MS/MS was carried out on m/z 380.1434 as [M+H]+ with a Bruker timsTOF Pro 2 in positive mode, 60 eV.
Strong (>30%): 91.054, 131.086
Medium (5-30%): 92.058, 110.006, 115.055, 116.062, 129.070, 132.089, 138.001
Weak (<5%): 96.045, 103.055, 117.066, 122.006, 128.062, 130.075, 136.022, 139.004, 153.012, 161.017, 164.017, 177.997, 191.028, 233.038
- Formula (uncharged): C21H21N3O2S
- What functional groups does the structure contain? amide, thioether, benzene ring, pyridine
- SMILES: Cc1cc(CSc2ncccc2C(=O)NC2CCCc3ccccc32)no1
